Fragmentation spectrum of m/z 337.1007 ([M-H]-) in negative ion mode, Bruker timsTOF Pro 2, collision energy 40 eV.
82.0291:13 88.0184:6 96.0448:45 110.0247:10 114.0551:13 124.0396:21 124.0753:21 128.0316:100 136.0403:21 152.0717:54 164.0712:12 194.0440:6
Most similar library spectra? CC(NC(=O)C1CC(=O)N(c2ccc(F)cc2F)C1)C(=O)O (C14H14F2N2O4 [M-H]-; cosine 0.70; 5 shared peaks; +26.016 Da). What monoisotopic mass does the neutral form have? 338.1078. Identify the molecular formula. C16H16F2N2O4. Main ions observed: 152.0717 C8H10NO2-; 128.0316 C6H4F2N-; 124.0753 C7H10NO-; 124.0396 C6H6NO2-; 96.0448 C5H6NO-. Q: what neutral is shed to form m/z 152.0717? C8H5F2NO2. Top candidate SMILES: O=C(NC1(C(=O)O)CCC1)C1CC(=O)N(c2cc(F)cc(F)c2)C1.
